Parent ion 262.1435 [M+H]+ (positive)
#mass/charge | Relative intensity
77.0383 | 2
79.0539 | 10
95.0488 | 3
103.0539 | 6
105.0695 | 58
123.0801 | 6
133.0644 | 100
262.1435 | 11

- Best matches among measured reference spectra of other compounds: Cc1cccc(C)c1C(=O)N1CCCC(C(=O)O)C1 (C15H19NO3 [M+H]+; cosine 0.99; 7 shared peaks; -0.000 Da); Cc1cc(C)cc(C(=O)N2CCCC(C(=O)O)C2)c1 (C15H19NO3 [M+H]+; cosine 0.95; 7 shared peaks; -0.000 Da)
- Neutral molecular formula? C15H19NO3
- Chemical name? 1-(2,3-DIMETHYLBENZOYL)PIPERIDINE-2-CARBOXYLIC ACID
- Deduced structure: Cc1cccc(C(=O)N2CCCCC2C(=O)O)c1C
- Which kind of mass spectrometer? Orbitrap ID-X
- Collision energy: stepped or merged NCE 15/20/60
